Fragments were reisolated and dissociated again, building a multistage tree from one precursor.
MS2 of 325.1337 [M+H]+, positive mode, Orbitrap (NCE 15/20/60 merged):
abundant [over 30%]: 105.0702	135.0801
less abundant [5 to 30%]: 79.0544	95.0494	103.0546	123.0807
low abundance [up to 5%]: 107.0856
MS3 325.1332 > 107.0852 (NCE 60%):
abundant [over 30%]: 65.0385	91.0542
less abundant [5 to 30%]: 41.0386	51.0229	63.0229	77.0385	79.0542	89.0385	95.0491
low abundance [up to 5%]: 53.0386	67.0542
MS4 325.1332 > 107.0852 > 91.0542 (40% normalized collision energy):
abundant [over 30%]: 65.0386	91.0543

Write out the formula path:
C14H21N4O3S+ -(C6H10N4O3S)-> C8H11+ -(CH4)-> C7H7+
MolecularFormula:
C14H20N4O3S
2D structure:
COc1ccc(C)cc1Cn1nnc(C(C)(C)S(C)(=O)=O)n1
